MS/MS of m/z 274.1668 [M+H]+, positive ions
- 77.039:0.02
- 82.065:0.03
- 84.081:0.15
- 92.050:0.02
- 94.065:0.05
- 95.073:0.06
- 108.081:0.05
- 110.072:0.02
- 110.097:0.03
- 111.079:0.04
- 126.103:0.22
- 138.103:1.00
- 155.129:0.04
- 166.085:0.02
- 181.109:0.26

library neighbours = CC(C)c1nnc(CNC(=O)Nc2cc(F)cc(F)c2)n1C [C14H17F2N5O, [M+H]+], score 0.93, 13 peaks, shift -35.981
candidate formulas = C14H19N5O (+2.1 ppm), C11H20FN5O2 (-2.1 ppm), C12H24N3O2P (-4.0 ppm), C13H23NO5 (+7.0 ppm); 9 CHNOPSFCl formulas within 10 ppm
formula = C14H19N5O
fragments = 181.109 C8H13N4O+; 155.129 C7H15N4+; 138.103 C7H12N3+; 126.103 C6H12N3+; 94.065 C6H8N+
diagnostic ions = 77.039 = phenyl
smiles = CC(C)c1nnc(CNC(=O)Nc2ccccc2)n1C
name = 3-{[4-methyl-5-(propan-2-yl)-4H-1,2,4-triazol-3-yl]methyl}-1-phenylurea
instrument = Bruker timsTOF Pro 2
collision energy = 40 eV
ccs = 168.7
